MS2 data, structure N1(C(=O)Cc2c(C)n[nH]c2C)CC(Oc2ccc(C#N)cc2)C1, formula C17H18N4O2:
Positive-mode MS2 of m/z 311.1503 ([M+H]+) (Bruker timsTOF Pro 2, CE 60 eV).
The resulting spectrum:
{"peaks": [[109.077, 100], [68.050, 13], [69.058, 6], [137.072, 3], [82.066, 2]]}
Ion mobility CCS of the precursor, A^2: 186.8
